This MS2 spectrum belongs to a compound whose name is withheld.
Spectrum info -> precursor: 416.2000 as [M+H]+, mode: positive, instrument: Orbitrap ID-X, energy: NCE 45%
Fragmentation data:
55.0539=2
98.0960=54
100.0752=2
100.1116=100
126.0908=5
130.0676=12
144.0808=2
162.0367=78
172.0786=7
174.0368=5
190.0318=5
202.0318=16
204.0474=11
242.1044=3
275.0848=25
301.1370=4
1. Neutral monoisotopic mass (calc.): 415.1930
2. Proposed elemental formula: C22H29N3O3S
3. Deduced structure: O=C(CSc1cn(CC(=O)N2CCOCC2)c2ccccc12)N1CCCCCC1
